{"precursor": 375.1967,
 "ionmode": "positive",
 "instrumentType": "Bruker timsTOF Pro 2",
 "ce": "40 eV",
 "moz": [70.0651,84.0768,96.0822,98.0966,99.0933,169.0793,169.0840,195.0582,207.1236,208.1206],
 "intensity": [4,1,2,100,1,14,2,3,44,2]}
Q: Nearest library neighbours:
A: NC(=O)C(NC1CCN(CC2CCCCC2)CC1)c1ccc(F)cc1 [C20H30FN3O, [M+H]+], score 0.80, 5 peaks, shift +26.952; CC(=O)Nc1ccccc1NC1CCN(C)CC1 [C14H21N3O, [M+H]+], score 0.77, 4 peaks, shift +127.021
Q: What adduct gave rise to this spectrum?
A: [M+H]+
Q: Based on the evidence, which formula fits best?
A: C18H26N6OS
Q: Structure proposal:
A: CC1CCc2nc(NC(=O)Nc3ccn(C4CCN(C)CC4)n3)sc2C1
Q: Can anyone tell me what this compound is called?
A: 3-(6-methyl-4,5,6,7-tetrahydro-1,3-benzothiazol-2-yl)-1-[1-(1-methylpiperidin-4-yl)-1H-pyrazol-3-yl]urea
